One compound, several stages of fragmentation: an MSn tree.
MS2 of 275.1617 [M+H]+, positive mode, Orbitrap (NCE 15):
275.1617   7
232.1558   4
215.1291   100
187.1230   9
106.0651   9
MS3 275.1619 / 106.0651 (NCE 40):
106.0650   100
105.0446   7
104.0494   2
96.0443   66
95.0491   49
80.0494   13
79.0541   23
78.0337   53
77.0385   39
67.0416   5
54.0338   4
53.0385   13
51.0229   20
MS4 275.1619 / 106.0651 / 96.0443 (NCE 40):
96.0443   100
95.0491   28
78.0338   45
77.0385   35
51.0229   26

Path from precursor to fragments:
C13H19N6O+, minus C6H11N5O gives C7H8N+
{"formula": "C13H18N6O", "smiles": "CC(C)(NC(N)=O)c1cn(CCc2cccnc2)nn1"}
